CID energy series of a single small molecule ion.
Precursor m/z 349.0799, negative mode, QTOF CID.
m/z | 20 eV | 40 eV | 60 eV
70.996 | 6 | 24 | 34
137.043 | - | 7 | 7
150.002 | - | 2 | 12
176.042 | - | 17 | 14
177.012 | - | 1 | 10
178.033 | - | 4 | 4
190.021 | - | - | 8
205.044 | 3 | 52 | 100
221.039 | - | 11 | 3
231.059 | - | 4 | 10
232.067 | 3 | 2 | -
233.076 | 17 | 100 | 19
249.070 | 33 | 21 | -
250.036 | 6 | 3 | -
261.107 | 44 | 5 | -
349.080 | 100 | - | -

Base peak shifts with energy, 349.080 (C15H17N4O2S2-) first, then 205.044 (C10H9N2OS-) at the top of the ramp.
Q: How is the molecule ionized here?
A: [M-H]-
Q: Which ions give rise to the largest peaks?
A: 249.070 C12H13N2O2S-; 233.076 C12H13N2OS-; 221.039 C10H9N2O2S-; 205.044 C10H9N2OS-; 177.012 C8H5N2OS-; 176.042 C9H8N2S-; 150.002 C7H4NOS-
Q: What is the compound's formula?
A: C15H18N4O2S2
Q: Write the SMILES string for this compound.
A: CCNC(=O)c1c(NC(=O)c2snnc2C)sc2c1CCCC2
